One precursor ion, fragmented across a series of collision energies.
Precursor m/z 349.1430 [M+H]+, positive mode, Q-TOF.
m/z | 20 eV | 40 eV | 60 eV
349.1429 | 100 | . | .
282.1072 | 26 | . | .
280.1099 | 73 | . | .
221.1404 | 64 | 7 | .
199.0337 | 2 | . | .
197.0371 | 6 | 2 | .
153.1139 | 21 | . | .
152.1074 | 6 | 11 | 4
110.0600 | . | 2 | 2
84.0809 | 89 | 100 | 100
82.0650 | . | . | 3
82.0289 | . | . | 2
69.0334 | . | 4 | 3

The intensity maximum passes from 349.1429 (C17H22ClN4O2+) at low energy to 84.0809 (C5H10N+) at high energy.
Question: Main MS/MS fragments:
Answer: 280.1099 C15H19ClNO2+; 221.1404 C11H17N4O+; 153.1139 C7H13N4+; 152.1074 C9H14NO+; 84.0809 C5H10N+
Question: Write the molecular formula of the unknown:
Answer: C17H21ClN4O2
Question: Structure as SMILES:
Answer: O=C(CCCOc1ccccc1Cl)N1CCCC(n2cncn2)C1
